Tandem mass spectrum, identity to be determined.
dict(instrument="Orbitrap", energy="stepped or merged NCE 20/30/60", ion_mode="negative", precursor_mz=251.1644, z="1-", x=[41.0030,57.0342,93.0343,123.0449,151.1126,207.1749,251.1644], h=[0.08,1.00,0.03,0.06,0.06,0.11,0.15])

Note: [M-H]- assumed; M = 251.1644 + 1.0073 = 252.1717 Da.
Mass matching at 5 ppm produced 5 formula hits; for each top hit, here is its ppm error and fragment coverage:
C10H25ClN4O -0.1 ppm, 75%
C9H25N4O2P +0.6 ppm, 85%
C13H26F2S -2.6 ppm, 0%
C8H21FN6O2 +2.7 ppm, 85%
C15H24O3 -3.4 ppm, 100%
Final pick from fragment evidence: C15H24O3, at -3.4 ppm, RDBE 4.
Breaking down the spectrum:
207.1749 C14H23O-, loss of carbon dioxide (CO2)
151.1126 C10H15O-, loss of C5H8O2
57.0342 C3H5O-, loss of C12H18O2
41.0030 C2HO-, loss of C13H22O2
Hit: (4S)-7-methylidene-10-oxo-4-(propan-2-yl)undec-5-enoic acid, C15H24O3, C=C(C=CC(CCC(=O)O)C(C)C)CCC(C)=O
Likely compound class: Fatty acids and conjugates
